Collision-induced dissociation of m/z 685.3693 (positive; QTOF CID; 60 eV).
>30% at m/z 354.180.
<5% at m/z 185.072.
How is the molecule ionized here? [2M+Na]+. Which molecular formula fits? C18H25N3O3. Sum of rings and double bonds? 8. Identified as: 3-{2-[(4S)-4-tert-butyl-2,5-dioxoimidazolidin-1-yl]ethyl}-N,N-dimethylbenzamide. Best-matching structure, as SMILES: CN(C)C(=O)c1cccc(CCN2C(=O)NC(C(C)(C)C)C2=O)c1.
